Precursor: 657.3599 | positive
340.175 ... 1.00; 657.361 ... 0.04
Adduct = [2M+Na]+
Formula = C16H23N5O2
Instrument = Bruker timsTOF Pro 2
Collision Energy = 20 eV
Ccs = 243.4
